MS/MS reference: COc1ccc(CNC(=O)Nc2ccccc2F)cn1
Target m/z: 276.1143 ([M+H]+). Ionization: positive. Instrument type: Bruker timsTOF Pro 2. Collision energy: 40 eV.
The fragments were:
165.066|100.0% (C8H9N2O2+); 133.040|29.8% (C7H5N2O+); 108.045|15.3% (C6H6NO+); 150.043|11.0% (C7H6N2O2+); 139.087|10.8% (C7H11N2O+); 123.065|10.7%; 122.060|10.6% (C7H8NO+); 105.045|5.9% (C6H5N2+); 110.060|3.3% (C6H8NO+); 106.029|3.2% (C6H4NO+); 78.034|3.1% (C5H4N+); 94.065|2.8% (C6H8N+); 107.061|2.4% (C6H7N2+)
Ion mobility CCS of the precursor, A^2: 164.2
